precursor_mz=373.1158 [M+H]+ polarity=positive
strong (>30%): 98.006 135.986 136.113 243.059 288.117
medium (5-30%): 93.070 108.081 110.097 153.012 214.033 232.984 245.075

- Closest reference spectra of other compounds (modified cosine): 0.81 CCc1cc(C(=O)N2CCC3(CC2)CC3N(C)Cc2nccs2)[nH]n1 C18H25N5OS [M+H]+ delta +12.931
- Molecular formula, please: C18H20N4OS2
- What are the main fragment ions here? 288.117 C15H18N3OS+; 243.059 C13H11N2OS+; 135.986 C6H2NOS+
- Which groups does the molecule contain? amide, tertiary amine, nitrile, piperidine, thiophene, thiazole
- Proposed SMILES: O=C(c1sccc1C#N)N1CCC2(CC1)CC2N(C)Cc1nccs1
- Give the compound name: 2-(1-{methyl[(1,3-thiazol-2-yl)methyl]amino}-6-azaspiro[2.5]octane-6-carbonyl)thiophene-3-carbonitrile
- MS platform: Bruker timsTOF Pro 2
- Energy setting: 40 eV
- Collision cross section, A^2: 178.6
